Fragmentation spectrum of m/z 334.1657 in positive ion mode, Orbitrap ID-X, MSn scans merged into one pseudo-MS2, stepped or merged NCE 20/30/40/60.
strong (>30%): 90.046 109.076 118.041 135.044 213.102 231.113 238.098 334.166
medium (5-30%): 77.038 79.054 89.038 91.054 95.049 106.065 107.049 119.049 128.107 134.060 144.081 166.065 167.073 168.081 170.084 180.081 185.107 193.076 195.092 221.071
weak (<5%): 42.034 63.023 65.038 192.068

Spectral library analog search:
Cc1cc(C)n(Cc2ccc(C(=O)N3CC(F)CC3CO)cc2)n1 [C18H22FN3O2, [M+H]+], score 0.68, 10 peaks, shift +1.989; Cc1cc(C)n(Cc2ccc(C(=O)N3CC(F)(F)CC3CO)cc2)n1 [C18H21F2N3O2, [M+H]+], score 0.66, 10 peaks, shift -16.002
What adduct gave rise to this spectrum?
[M+H]+
Formula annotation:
C19H19N5O
Putative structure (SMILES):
Cc1cc(C)n(Cc2cccc(C(=O)NN=Cc3cccnc3)c2)n1
